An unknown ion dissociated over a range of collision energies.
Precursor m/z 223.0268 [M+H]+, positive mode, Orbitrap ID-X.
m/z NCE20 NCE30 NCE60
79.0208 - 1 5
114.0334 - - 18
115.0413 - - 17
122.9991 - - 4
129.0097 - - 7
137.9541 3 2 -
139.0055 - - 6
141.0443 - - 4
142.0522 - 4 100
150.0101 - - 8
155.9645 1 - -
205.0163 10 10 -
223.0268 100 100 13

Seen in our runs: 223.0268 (C10H8ClN2O2+) tops the low-energy scan, 142.0522 (C9H6N2+) tops the high-energy scan.
Which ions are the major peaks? 205.0163 C10H6ClN2O+, 142.0522 C9H6N2+
Proposed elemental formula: C10H7ClN2O2
Structure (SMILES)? O=C(O)c1ccn(-c2cccc(Cl)c2)n1
